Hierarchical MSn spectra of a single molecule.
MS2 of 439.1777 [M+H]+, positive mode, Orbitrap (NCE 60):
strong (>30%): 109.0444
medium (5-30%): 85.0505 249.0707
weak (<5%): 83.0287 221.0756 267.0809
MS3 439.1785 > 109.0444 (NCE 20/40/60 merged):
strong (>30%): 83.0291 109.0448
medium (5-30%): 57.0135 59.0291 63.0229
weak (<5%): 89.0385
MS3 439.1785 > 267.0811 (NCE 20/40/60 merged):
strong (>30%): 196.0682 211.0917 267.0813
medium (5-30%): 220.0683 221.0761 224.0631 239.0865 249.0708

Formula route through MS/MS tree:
C23H24FN4O4+ -(C16H18N4O4)-> C7H6F+
Q: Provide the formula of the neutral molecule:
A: C23H23FN4O4
Q: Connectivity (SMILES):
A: CCOc1cc(C2C(C(=O)OC)=C(C)Nc3ncnn32)ccc1OCc1ccccc1F
